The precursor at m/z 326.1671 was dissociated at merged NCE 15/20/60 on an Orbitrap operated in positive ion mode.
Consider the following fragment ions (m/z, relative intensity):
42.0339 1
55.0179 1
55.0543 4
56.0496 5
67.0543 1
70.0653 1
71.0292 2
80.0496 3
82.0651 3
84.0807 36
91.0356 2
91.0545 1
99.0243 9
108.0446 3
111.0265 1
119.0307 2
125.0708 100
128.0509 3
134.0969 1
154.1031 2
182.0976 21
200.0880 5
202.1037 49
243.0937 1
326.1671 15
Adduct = [M+H]+
Formula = C16H21F2N3O2
Smiles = O(c1ncc(CC)cn1)C1CCN(C(=O)C2CC(F)(F)C2)CC1
